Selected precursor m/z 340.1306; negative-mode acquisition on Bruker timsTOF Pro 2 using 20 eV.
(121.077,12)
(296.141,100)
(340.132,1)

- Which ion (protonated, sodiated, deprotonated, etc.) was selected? [M-H]-
- Neutral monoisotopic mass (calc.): 341.1376
- Neutral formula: C18H19N3O4
- Which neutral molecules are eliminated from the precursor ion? CO2 (carbon dioxide) to 296.141
- Top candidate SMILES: O=C(NC(C(=O)O)c1ccc2c(c1)CCO2)c1cnn2c1CCCC2
